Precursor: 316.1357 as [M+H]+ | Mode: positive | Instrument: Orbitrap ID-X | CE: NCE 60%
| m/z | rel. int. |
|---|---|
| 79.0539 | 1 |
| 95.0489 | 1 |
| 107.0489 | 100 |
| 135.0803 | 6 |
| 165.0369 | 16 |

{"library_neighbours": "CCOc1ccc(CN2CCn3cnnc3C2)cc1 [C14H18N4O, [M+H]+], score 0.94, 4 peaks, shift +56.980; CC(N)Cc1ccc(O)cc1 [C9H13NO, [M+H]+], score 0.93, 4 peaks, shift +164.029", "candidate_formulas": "C11H18FN7OS (+2.1 ppm), C18H21NO2S (-2.8 ppm), C9H23FN5O2PS (-3.1 ppm), C10H23ClFN5OS (-3.7 ppm); 23 CHNOPSFCl formulas within 5 ppm", "formula": "C18H21NO2S", "precursor_ion": "C18H22NO2S+", "fragments": "165.0369 C9H9OS+; 135.0803 C9H11O+; 107.0489 C7H7O+", "diagnostic_ions": "107.0489 = hydroxybenzyl", "rdbe": "9", "smiles": "CCOc1ccc(CNC(=O)c2cc3c(s2)CCCC3)cc1"}
